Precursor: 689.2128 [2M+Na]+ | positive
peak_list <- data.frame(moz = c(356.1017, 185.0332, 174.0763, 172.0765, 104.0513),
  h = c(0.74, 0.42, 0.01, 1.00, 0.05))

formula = C19H15N3O3
precursor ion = C38H30N6NaO6+
smiles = Cc1oc(-c2ccccc2)nc1Cn1c(-c2ccccc2)noc1=O
instrument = Bruker timsTOF Pro 2
collision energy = 60 eV
ccs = 249.1
